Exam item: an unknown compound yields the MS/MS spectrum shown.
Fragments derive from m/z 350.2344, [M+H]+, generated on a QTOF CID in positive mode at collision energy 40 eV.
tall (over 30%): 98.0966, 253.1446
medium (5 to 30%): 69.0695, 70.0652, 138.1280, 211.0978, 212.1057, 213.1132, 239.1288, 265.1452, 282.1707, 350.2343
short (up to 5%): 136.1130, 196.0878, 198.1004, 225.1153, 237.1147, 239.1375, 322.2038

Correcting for [M+H]+, the parent compound comes out at 350.2344 - 1.0073 = 349.2271 Da.
Candidates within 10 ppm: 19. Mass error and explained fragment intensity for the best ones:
C18H36FNS2 -0.6 ppm, 97%
C21H27N5 +1.4 ppm, 99%
C17H32FNO5 +1.9 ppm, 95%
C20H32ClN3 -3.9 ppm, 96%
C20H31NO4 +5.2 ppm, 94%
Coverage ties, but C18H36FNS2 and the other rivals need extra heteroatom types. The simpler C21H27N5 is right (+1.4 ppm; RDBE 11).
Candidate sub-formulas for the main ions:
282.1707 C16H20N5+, loss of C5H8
265.1452 C16H17N4+, loss of C5H11N
253.1446 C15H17N4+, loss of C6H11N
213.1132 C12H13N4+, loss of C9H15N
212.1057 C12H12N4+, loss of C9H16N
138.1280 C9H16N+, loss of C12H12N4
98.0966 C6H12N+, loss of C15H16N4
70.0652 C4H8N+, loss of C17H20N4
69.0695 C5H9+, loss of C16H19N5
The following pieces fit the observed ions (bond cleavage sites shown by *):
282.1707 *N1CCC1CNc1nc(-c2cccnc2)nc2c1CCC2
265.1452 *CCC(*)CNc1nc(-c2cccnc2)nc2c1CCC2
253.1446 *CC(*)CNc1nc(-c2cccnc2)nc2c1CCC2
213.1132 *Nc1nc(-c2cccnc2)nc2c1CCC2
In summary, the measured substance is c1cncc(-c2nc3c(c(NCC4CCN4C4CCCC4)n2)CCC3)c1, of composition C21H27N5.
